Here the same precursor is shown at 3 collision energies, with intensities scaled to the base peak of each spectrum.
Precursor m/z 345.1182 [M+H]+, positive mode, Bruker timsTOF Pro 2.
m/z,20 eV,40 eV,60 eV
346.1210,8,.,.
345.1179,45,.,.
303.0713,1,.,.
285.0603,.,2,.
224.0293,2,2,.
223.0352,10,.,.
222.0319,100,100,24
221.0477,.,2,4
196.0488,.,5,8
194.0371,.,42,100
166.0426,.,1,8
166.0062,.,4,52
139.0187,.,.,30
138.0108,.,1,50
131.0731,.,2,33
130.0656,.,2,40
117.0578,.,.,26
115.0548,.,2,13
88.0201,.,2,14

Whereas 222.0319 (C11H9ClNO2+) is the most intense fragment under gentle conditions, 194.0371 (C10H9ClNO+) prevails under harsh ones.
FRAGMENTS	222.0319 C11H9ClNO2+, 194.0371 C10H9ClNO+, 138.0108 C7H5ClN+, 131.0731 C9H9N+, 130.0656 C9H8N+, 117.0578 C8H7N+, 115.0548 C6H8FO+, 88.0201 C3H3FNO+
FORMULA	C16H19ClF2N2O2
SMILES	CCCN(CC(F)F)C(=O)c1cc(N2CCCC2=O)ccc1Cl
